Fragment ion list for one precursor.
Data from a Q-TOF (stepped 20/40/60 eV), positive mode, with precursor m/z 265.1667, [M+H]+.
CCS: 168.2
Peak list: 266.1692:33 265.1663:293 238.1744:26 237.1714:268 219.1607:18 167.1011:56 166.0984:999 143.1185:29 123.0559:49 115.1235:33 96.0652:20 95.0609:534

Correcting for [M+H]+, the parent compound comes out at 265.1667 - 1.0073 = 264.1594 Da.
Q: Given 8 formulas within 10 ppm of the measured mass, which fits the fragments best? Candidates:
C10H21FN4O3 -1.3 ppm, 3%
C13H20N4O2 +3.0 ppm, 93%
C13H28OS2 +4.8 ppm, 13%
C8H21ClN8 +6.3 ppm, 52%
C12H24O6 +8.1 ppm, 14%
Second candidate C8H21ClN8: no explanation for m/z 237.1714. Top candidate C13H20N4O2: C12H21N4O+.
Formula C13H20N4O2 matches the most product ion signal (+3.0 ppm, 6 rings plus double bonds).
With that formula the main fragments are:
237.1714 C12H21N4O+, loss of carbon monoxide (CO)
166.0984 C8H12N3O+, loss of C5H9NO
123.0559 C6H7N2O+, loss of C7H14N2O
115.1235 C6H15N2+, loss of C7H6N2O2
95.0609 C5H7N2+, loss of C8H14N2O2
Putative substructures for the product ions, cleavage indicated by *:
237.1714 *NCCN(C(=O)Cc1cnn(C)c1)C(*)CCC
166.0984 *CCN(*)C(=O)Cc1cnn(C)c1
123.0559 *C(=O)Cc1cnn(C)c1
95.0609 *Cc1cnn(C)c1
The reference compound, O=C1NCCN(C(=O)Cc2cnn(C)c2)C1CCC, has the formula C13H20N4O2.
